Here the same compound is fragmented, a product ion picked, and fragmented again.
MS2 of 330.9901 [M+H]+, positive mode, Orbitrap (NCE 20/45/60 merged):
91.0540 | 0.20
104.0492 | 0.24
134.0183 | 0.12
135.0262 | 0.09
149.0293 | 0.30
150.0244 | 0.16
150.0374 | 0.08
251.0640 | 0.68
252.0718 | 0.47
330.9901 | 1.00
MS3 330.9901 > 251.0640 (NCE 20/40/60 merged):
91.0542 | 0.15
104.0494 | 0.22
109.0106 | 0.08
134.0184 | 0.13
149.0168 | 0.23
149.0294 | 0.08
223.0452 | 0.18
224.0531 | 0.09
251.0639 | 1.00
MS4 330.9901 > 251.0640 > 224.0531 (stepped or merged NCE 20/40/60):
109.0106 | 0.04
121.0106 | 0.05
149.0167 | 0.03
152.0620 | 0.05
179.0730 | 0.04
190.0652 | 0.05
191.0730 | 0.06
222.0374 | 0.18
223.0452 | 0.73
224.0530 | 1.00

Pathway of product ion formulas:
C15H12BrN2S+ -(BrH)-> C15H11N2S+ -(CHN)-> C14H10NS+
formula: C15H11BrN2S
smiles: Brc1ccc(Nc2nc(-c3ccccc3)cs2)cc1
